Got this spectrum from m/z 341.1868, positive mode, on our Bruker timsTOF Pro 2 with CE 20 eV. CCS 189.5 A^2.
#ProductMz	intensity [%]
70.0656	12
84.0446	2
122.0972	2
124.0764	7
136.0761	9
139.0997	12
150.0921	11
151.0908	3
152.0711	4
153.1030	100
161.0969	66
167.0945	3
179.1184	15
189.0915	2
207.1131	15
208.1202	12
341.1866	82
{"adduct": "[M+H]+", "formula": "C20H24N2O3", "smiles": "Cc1cc(C2CCCN2C(=O)C(C)Oc2ccc3c(c2)CCC3)on1"}
